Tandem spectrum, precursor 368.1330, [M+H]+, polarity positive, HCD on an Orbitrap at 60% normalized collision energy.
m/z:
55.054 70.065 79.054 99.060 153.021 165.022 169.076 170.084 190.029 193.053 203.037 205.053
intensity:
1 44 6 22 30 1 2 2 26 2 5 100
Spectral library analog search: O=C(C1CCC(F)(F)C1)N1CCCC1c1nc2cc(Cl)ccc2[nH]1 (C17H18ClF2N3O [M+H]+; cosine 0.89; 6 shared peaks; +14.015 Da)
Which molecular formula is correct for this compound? C18H20ClF2N3O
Peak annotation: 205.053 C11H10ClN2+; 153.021 C7H6ClN2+; 70.065 C4H8N+
Can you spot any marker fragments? 70.065 = pyrrolinium (proline/pyrrolidine immonium)
Does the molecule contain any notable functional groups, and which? amide, benzene ring, pyrrolidine, imidazole, aryl chloride
Structure, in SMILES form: c1cc(Cl)cc2[nH]c(C3CCCN3C(=O)C3CCC(F)(F)CC3)nc12
